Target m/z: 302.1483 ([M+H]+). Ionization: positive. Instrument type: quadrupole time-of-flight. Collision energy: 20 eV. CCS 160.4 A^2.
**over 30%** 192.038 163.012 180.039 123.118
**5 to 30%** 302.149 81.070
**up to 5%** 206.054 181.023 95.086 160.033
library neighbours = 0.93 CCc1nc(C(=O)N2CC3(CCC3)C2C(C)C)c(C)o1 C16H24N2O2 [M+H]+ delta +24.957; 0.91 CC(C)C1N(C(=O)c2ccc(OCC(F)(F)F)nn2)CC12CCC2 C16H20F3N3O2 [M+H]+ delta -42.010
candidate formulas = C10H24ClN3O5 (+1.9 ppm), C14H18F3N3O (+2.7 ppm), C16H19N3O3 (-5.4 ppm), C10H25Cl2N5O (-8.6 ppm); 29 CHNOPSFCl formulas within 10 ppm
formula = C14H18F3N3O
fragments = 206.054 C7H7F3N3O+, 192.038 C6H5F3N3O+, 180.039 C5H5F3N3O+, 163.012 C5H2F3N2O+, 123.118 C9H15+, 81.070 C6H9+
smiles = CC(C)C1N(C(=O)c2nc[nH]c2C(F)(F)F)CC12CCC2
